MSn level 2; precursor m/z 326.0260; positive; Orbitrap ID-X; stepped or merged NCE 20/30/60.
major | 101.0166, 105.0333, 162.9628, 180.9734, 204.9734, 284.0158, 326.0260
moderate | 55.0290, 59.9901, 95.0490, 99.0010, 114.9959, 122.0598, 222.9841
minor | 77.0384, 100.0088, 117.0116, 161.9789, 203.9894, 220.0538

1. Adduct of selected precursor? [M+H]+
2. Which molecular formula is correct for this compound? C12H11N3O4S2
3. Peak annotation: 284.0158 C10H10N3O3S2+; 204.9734 C5H5N2O3S2+; 162.9628 C3H3N2O2S2+; 105.0333 C7H5O+; 101.0166 C3H5N2S+
